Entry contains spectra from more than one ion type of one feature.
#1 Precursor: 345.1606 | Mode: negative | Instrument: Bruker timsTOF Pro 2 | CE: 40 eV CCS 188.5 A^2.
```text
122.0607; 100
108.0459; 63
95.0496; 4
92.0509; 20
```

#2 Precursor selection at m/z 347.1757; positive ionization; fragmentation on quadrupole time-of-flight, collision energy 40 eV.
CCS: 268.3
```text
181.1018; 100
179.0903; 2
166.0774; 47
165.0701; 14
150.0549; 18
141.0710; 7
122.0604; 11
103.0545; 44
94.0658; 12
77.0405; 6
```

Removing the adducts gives 346.1679 from 345.1606 as [M-H]-, 346.1684 from 347.1757 as [M+H]+.
formula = C22H22N2O2
fragments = from the [M-H]- precursor, 122.0607 C7H8NO-; 108.0459 C6H6NO-; 92.0509 C6H6N-
smiles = Cc1ccn(CC(=O)NC(C)(c2ccccc2)c2ccccc2)c(=O)c1
